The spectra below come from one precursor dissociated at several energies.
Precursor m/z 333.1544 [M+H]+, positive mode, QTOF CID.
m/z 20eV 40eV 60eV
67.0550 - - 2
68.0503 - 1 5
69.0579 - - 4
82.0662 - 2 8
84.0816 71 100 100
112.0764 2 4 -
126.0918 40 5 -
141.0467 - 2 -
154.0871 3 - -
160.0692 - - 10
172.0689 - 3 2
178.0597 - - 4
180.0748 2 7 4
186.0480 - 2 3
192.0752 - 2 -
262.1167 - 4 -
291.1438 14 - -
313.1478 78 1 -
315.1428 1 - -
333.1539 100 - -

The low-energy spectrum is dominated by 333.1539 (C14H20F3N4O2+), the high-energy spectrum by 84.0816 (C5H10N+).
Fragmentation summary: 313.1478 C14H19F2N4O2+; 291.1438 C12H18F3N4O+; 126.0918 C7H12NO+; 84.0816 C5H10N+
Which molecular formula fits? C14H19F3N4O2
Q: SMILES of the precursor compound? CC(=O)N1CCC(C)(C(=O)Nc2c(C)c(C(F)(F)F)nn2C)C1
